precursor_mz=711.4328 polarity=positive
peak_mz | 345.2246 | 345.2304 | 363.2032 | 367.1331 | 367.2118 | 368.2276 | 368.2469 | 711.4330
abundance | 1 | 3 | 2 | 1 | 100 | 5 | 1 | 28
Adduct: [2M+Na]+
Neutral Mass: 344.2212
Formula: C19H28N4O2
Instrument: Bruker timsTOF Pro 2
Collision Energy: 20 eV
Ccs: 271.7
